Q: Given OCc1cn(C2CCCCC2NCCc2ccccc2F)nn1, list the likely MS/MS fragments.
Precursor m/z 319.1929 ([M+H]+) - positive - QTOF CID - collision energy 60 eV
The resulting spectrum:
> 30 % at m/z 77.039 / 103.055.
5–30 % at m/z 79.055 / 81.070 / 123.061.
≤ 5 % at m/z 97.045 / 102.047 / 121.046.
Ion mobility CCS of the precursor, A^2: 176.3
